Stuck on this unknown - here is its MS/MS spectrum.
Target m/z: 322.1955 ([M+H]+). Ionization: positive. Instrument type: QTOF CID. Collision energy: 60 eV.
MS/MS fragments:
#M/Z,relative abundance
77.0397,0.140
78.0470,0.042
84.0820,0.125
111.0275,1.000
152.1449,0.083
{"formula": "C17H27N3OS", "smiles": "CC(NC(=O)NC1CCN(C2CCCC2)CC1)c1cccs1", "name": "1-(1-cyclopentylpiperidin-4-yl)-3-[1-(thiophen-2-yl)ethyl]urea"}
